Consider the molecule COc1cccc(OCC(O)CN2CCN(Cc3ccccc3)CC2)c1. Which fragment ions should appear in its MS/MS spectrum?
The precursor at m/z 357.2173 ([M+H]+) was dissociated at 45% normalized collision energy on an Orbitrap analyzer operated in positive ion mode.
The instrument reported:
56.049 4
58.065 3
70.065 8
83.060 3
84.068 17
91.054 100
97.076 9
99.091 73
100.075 3
125.107 4
135.080 3
141.102 5
143.118 9
146.096 3
163.075 9
189.139 12
215.154 3
233.165 11
265.155 9
357.217 15
